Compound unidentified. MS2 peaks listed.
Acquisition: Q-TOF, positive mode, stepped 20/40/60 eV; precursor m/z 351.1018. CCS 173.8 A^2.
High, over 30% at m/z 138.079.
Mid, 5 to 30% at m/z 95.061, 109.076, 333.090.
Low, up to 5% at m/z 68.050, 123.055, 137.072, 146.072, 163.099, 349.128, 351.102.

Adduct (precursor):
[M+H]+
Name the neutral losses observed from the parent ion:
H2O (water) to 333.090
Which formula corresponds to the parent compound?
C16H18N2O5S
Candidate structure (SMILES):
Cc1cc(S(=O)(=O)Nc2c(C)ccn(C)c2=O)cc(C(=O)O)c1C
